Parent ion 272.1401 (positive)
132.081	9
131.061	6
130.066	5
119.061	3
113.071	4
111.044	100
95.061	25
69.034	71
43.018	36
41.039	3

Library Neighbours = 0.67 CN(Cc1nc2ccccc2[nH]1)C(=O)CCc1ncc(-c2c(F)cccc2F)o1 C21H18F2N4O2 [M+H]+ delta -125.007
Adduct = [M+H]+
Neutral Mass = 271.1321
Formula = C15H17N3O2
Smiles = C(=O)(C1=C(C)OCC1)N(C)Cc1nc2ccccc2[nH]1
Instrument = Orbitrap ID-X
Collision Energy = NCE 60
